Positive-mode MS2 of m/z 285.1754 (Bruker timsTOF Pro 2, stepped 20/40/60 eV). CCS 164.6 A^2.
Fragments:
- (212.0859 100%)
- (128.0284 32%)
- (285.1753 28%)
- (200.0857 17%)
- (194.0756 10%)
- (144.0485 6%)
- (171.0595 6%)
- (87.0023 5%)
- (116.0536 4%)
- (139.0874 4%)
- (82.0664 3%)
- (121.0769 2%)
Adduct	[M+H]+
Neutral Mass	284.1671
Precursor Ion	C13H25N4OS+
Fragments	212.0859 C9H14N3OS+; 200.0857 C8H14N3OS+; 194.0756 C9H12N3S+; 139.0874 C7H11N2O+; 128.0284 C4H6N3S+; 87.0023 C2H3N2S+
Formula	C13H24N4OS
Rdbe	4
Groups	alcohol, secondary amine, aniline nitrogen, piperidine
Smiles	N1(c2nc(C)ns2)CCC(CO)(NCC(C)C)CC1
Name	[1-(3-methyl-1,2,4-thiadiazol-5-yl)-4-[(2-methylpropyl)amino]piperidin-4-yl]methanol
